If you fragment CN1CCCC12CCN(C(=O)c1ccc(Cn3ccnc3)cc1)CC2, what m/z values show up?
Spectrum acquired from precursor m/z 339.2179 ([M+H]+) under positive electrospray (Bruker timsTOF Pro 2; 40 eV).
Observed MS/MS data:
**tall, > 30 %** 110.0968
**medium, 5–30 %** 81.0721,98.0982,119.0511,120.0827,132.0831,136.1104,146.0961,148.0751,171.0808,185.0724,241.1463
**short, ≤ 5 %** 91.0564
Ion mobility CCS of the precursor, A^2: 195.0
